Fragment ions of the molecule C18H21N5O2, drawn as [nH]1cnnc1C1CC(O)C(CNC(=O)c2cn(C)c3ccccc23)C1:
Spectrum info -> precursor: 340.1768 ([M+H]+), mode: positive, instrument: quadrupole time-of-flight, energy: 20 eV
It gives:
148.088 [5] / 158.061 [100] / 165.114 [5] / 322.167 [6] / 340.178 [11]
Ion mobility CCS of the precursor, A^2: 184.7
